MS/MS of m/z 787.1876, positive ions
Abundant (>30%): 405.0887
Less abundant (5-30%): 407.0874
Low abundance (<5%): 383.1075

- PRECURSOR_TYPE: [2M+Na]+
- Composition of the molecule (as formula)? C20H18N2O4S
- Deduce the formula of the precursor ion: C40H36N4NaO8S2+
- Instrument: Bruker timsTOF Pro 2
- Which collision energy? 40 eV
- Collision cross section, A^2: 276.5
